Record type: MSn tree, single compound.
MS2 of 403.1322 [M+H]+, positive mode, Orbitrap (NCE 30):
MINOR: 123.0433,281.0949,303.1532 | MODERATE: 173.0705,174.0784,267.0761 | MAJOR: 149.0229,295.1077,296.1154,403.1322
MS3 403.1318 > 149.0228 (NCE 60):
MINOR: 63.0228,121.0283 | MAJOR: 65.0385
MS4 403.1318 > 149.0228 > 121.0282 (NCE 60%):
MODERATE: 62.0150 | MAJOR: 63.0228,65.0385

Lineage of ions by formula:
C20H23N2O5S+ -(C12H18N2O2S)-> C8H5O3+ -(CO)-> C7H5O2+
Q: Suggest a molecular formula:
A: C20H22N2O5S
Q: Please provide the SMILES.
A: O=S(=O)(CCC)N1CCCc2ccc(NC(=O)c3ccc4c(c3)OCO4)cc21
